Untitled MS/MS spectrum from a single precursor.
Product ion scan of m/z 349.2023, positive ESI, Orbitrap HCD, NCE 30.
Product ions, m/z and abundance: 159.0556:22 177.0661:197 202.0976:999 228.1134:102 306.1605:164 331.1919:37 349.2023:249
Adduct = [M+H]+
Formula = C21H24N4O
Groups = amide; aniline nitrogen; benzene ring; pyridine; piperazine; imidazole
Smiles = Cc1ccn2cc(C(=O)N3CCN(c4cccc(C)c4C)CC3)nc2c1
